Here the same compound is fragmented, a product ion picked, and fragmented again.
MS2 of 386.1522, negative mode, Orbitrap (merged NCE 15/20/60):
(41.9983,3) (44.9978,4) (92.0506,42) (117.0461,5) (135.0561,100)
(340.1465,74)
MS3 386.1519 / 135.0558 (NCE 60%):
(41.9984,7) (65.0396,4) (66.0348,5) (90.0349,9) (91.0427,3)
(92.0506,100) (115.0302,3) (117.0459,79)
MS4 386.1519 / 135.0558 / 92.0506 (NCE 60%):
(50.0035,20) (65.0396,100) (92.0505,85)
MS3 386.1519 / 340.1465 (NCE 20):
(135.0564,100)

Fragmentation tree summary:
C20H21FN3O4-, minus C13H14FNO3 gives C7H7N2O-, minus CHNO gives C6H6N-
C20H21FN3O4-, minus CH2O2 gives C19H19FN3O2-
Precursor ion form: [M+HCOO]-
What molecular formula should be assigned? C19H20FN3O2
Compound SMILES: NC(=O)c1ccc(NC(=O)N2CCCC2Cc2ccc(F)cc2)cc1
